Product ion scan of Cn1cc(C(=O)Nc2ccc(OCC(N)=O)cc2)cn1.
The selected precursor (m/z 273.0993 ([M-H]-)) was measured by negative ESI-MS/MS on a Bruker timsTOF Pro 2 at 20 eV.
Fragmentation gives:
strong (>30%): 215.0704
medium (5-30%): 214.0630 230.0936
weak (<5%): 107.0367 273.0999
